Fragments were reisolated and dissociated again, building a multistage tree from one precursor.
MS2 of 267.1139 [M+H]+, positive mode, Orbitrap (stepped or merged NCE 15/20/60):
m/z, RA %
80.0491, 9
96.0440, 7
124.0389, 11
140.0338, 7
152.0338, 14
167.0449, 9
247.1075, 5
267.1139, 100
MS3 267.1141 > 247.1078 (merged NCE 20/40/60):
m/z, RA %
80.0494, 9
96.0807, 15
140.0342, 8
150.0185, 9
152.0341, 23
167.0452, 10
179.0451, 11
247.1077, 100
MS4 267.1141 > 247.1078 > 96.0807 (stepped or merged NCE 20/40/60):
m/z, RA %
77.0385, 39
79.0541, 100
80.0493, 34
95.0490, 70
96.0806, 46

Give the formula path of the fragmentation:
C13H16FN2O3+ -(FH)-> C13H15N2O3+ -(C7H5NO3)-> C6H10N+
Formula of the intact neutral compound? C13H15FN2O3
Structure, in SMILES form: O=C(O)c1cncc(C(=O)NC2CCCCC2F)c1
